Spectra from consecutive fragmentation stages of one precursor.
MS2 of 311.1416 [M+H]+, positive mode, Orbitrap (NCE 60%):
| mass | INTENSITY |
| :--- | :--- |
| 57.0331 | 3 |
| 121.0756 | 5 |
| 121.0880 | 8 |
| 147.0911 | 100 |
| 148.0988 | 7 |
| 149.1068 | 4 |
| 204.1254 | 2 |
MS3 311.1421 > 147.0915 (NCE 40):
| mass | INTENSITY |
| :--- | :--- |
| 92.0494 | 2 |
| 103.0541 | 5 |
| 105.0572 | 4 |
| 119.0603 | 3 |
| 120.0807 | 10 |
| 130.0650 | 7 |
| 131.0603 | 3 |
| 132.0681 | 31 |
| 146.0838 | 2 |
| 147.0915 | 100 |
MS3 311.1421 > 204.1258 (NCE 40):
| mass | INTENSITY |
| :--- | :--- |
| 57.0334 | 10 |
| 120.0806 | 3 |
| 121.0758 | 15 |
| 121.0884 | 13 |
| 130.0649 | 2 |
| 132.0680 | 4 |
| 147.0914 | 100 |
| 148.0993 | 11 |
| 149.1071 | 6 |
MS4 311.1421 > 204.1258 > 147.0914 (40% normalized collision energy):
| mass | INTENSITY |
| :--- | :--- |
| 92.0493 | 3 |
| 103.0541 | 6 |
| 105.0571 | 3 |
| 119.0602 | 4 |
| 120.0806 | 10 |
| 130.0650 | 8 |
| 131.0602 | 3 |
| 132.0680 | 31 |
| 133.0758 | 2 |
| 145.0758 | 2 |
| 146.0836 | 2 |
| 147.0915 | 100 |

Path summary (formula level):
C15H23N2O3S+ -(C6H12O3S)-> C9H11N2+
C15H23N2O3S+ -(C3H7O2S)-> C12H16N2O+ -(C3H5O)-> C9H11N2+
Top-ranked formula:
C15H22N2O3S
Predicted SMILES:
CCC(=O)N1CCCc2cc(NS(=O)(=O)C(C)C)ccc21
